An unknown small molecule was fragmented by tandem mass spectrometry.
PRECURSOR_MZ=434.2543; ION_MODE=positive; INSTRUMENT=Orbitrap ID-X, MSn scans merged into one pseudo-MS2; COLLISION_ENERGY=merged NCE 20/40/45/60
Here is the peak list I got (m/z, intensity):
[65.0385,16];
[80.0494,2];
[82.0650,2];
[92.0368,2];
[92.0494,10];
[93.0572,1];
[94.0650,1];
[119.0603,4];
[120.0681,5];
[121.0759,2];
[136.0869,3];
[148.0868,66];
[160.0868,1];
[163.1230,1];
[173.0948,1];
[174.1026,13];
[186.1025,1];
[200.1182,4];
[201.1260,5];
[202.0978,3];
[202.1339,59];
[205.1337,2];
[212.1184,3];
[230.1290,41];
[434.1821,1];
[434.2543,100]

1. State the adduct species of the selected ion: [M+H]+
2. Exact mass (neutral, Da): 433.2478
3. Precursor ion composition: C25H32N5O2+
4. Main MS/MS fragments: 230.1290 C13H16N3O+, 202.1339 C12H16N3+, 148.0868 C8H10N3+
5. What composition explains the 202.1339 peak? C12H16N3+
6. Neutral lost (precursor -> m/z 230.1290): C12H16N2O
7. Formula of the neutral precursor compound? C25H31N5O2
8. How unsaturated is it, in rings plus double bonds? 13
9. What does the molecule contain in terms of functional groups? amide, ketone, aniline nitrogen, benzene ring, piperidine, piperazine
10. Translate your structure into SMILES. CC(=O)c1ccc(N2CCN(C(=O)C3CCN(c4cc5c(nn4)CCC5)CC3)CC2)cc1
